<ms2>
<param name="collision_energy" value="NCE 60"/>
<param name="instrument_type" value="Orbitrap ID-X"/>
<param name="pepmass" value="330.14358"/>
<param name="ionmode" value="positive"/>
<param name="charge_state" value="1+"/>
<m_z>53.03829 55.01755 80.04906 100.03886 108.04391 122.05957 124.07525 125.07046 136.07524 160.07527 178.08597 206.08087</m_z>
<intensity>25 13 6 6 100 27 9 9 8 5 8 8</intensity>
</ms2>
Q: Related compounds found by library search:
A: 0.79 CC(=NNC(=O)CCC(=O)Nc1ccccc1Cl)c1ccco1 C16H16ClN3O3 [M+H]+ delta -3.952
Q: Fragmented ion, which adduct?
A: [M+H]+
Q: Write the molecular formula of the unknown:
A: C17H19N3O4
Q: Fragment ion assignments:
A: 122.05957 C7H8NO+, 108.04391 C6H6NO+, 53.03829 C4H5+
Q: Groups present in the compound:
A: amide; methoxy; benzene ring; furan
Q: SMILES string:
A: COc1ccc(NC(=O)CCC(=O)NN=Cc2ccc(C)o2)cc1
